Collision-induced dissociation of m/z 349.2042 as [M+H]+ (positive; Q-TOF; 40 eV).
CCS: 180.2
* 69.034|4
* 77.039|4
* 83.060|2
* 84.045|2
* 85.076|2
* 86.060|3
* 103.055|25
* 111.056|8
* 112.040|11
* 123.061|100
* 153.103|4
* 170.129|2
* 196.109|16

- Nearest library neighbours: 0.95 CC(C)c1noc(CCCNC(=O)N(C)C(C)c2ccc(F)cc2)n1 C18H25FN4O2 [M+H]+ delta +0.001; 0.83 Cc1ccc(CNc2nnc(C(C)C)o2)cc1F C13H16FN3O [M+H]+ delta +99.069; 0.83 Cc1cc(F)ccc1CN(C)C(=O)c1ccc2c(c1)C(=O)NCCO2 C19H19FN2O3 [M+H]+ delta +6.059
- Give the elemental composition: C18H25FN4O2
- Annotate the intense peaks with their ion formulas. 196.109 C9H14N3O2+, 123.061 C8H8F+, 69.034 C4H5O+
- Loss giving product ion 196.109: C9H12FN
- Enter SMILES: c1cccc(C(C)N(C)C(=O)NCCCc2nc(C(C)C)no2)c1F
